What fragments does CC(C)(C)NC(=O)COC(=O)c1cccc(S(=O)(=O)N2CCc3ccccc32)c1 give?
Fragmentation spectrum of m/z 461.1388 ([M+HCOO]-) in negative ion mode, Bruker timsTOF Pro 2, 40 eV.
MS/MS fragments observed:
#mz | norm. int.
64.971 | 2
116.050 | 3
118.066 | 17
121.027 | 2
139.991 | 2
139.993 | 2
139.995 | 3
139.998 | 3
182.029 | 100
258.059 | 43
298.079 | 5
302.050 | 66
